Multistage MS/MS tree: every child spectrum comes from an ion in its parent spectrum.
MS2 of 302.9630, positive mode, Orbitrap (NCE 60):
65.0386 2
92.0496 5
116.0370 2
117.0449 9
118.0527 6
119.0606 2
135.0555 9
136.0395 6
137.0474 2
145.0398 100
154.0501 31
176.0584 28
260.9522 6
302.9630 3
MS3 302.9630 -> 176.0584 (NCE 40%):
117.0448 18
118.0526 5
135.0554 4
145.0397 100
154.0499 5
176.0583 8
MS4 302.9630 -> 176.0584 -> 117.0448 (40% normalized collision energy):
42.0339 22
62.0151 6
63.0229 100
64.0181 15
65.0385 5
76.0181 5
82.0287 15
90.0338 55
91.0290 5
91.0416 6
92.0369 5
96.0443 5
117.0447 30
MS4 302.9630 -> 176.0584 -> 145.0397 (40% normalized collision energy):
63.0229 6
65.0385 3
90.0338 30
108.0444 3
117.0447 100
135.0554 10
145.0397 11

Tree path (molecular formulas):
C9H8IN2O2+ -(I)-> C9H8N2O2+ -(C2H3O2)-> C7H5N2+
C9H8IN2O2+ -(I)-> C9H8N2O2+ -(CH3O)-> C8H5N2O+
Question: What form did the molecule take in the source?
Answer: [M+H]+
Question: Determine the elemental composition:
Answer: C9H7IN2O2
Question: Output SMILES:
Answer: COC(=O)c1ccc2ncc(I)n2c1
